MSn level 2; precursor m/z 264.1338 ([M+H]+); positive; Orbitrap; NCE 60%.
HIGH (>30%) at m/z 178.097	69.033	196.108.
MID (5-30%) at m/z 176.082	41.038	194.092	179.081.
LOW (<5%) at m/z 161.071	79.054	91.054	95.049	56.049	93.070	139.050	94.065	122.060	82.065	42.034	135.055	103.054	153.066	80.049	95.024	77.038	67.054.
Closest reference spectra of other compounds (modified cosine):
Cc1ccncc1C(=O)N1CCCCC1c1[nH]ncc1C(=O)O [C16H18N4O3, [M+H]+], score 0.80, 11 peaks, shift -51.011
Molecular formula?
C13H17N3O3
Anyone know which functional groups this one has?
carboxylic acid, amide, piperidine, pyrazole
What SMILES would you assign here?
O=C(O)c1cc(C2CCN(C(=O)C3CC3)CC2)[nH]n1
